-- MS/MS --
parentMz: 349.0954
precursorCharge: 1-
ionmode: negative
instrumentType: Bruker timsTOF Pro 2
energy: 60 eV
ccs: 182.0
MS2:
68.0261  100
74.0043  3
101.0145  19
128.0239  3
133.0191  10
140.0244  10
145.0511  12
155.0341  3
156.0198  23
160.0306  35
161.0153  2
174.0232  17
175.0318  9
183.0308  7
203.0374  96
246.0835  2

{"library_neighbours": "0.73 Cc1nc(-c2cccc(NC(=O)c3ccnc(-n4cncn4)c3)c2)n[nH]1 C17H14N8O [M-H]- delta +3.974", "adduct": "[M-H]-", "formula": "C16H11FN8O", "precursor_ion": "C16H10FN8O-", "fragments": "203.0374 C9H4FN4O-, 183.0308 C9H3N4O-, 160.0306 C8H3FN3-, 156.0198 C8H2N3O-, 145.0511 C7H5N4-, 140.0244 C8H2N3-, 101.0145 C6HN2-, 68.0261 C2H2N3-", "rdbe": "15", "smiles": "O=C(Nc1ccc(F)c(-c2nc[nH]n2)c1)c1ccnc(-n2cncn2)c1"}
